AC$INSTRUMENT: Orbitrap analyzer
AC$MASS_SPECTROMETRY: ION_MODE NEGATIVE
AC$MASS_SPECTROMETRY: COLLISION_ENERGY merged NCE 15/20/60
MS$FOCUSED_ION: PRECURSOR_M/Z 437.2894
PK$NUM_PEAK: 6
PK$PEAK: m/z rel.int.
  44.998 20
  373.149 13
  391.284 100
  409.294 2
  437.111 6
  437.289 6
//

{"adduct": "[M+HCOO]-", "candidate_formulas": "C17H37FN6O3 (+0.2 ppm), C18H41N4O3P (-1.1 ppm), C22H39F3O2 (+2.5 ppm), C24H40O4 (-3.7 ppm); 9 CHNOPSFCl formulas within 5 ppm", "formula": "C24H40O4", "fragments": "391.284 C24H39O4-, 44.998 CHO2-", "class": "Lipids and lipid-like molecules > Steroids and steroid derivatives > Bile acids, alcohols and derivatives", "np_class": "Terpenoids; Steroids", "smiles": "CC(CCC(=O)O)C1CCC2C3C(O)CC4CC(O)CCC4(C)C3CCC12C"}
